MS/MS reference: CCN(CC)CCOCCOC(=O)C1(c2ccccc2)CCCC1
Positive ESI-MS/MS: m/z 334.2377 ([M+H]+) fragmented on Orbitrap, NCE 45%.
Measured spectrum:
[
mass=217.123;height=3 C14H17O2+
mass=145.101;height=16 C11H13+
mass=100.112;height=100 C6H14N+
mass=91.054;height=6 C7H7+
mass=73.028;height=7 C3H5O2+
mass=72.081;height=21 C4H10N+
mass=67.054;height=2 C5H7+
mass=44.049;height=8 C2H6N+
]
